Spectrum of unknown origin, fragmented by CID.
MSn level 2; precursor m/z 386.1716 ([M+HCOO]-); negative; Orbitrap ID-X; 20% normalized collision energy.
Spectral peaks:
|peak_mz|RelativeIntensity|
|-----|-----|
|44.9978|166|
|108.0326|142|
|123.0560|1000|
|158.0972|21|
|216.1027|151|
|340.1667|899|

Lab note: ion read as [M+HCOO]-, so M = 386.1716 - 44.9982 = 341.1734 Da.
Q: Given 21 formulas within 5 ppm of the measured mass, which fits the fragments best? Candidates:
C19H23N3O3 -1.6 ppm, 100%
C12H23N9OS -3.6 ppm, 100%
C16H24FN3O4 -4.9 ppm, 100%
Tie-break: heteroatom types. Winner C19H23N3O3 (-1.6 ppm, RDBE 10); runner-up C12H23N9OS needs more element kinds.
Breaking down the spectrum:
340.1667 C19H22N3O3-, loss of formic acid from the adduct (CH2O2)
216.1027 C13H14NO2-, loss of C7H10N2O3
123.0560 C6H7N2O-, loss of C14H17NO4
108.0326 C5H4N2O-, loss of C15H20NO4
Substructures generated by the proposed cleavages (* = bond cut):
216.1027 *C(=O)NC(CC1CCOC1)c1ccccc1
123.0560 *Nc1ccc(OC)nc1
108.0326 *Nc1ccc(O*)nc1
Annotation: c1ccc(C(CC2CCOC2)NC(=O)Nc2ccc(OC)nc2)cc1, C19H23N3O3
